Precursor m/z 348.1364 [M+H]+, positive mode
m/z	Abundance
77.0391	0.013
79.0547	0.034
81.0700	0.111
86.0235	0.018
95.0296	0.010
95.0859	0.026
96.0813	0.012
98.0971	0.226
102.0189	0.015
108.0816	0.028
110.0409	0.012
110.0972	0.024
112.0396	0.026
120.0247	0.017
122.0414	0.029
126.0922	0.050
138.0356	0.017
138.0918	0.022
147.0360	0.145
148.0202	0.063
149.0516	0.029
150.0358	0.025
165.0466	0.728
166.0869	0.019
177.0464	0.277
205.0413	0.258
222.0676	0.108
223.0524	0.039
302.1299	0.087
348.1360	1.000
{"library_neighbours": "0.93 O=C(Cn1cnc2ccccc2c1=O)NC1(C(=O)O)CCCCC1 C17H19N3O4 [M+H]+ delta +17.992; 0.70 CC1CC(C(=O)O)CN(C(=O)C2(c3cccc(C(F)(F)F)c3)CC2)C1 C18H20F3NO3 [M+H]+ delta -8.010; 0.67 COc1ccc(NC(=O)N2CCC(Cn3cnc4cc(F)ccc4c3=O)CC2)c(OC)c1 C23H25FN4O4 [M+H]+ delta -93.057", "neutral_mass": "347.1281", "candidate_formulas": "C10H18FN9O2S (+0.9 ppm), C17H24ClF2NS (+1.5 ppm), C17H18FN3O4 (+2.8 ppm); 74 CHNOPSFCl formulas within 10 ppm", "formula": "C17H18FN3O4", "rdbe": "10", "smiles": "O=C(Cn1cnc2ccc(F)cc2c1=O)NC1(C(=O)O)CCCCC1", "instrument": "Bruker timsTOF Pro 2", "collision_energy": "stepped 20/40/60 eV", "ccs": "182.2"}
